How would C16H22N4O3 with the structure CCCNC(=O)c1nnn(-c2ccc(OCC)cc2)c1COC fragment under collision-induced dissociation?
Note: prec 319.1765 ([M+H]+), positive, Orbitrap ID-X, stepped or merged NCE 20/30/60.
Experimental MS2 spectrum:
# STRONG, above 30% of base peak
144.044 146.060 174.055 174.091 202.086 287.151 [C15H19N4O2+]
# MEDIUM, 5-30%
319.177 [C16H23N4O3+]
